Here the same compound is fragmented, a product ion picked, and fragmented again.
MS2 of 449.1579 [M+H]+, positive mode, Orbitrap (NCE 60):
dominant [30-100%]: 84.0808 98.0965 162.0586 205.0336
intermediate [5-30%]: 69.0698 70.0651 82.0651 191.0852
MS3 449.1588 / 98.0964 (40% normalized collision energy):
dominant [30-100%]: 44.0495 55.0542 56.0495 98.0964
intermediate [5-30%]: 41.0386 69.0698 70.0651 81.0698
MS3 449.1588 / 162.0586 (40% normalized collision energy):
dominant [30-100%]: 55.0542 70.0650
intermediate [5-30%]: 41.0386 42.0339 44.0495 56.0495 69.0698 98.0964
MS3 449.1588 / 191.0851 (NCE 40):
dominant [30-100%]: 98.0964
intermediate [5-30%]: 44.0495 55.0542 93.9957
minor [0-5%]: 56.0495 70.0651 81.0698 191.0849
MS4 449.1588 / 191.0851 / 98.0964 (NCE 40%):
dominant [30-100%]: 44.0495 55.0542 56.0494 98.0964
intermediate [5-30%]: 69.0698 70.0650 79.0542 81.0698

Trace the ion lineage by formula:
C17H24F3N6O3S+, minus C11H12F3N5O3S gives C6H12N+
1. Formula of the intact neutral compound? C17H23F3N6O3S
2. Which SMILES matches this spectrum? O=S(=O)(N1CCCCCC1)N1CCC(COc2ccc3nnc(C(F)(F)F)n3n2)C1
3. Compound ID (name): 1-{[3-({[3-(trifluoromethyl)-[1,2,4]triazolo[4,3-b]pyridazin-6-yl]oxy}methyl)pyrrolidin-1-yl]sulfonyl}azepane
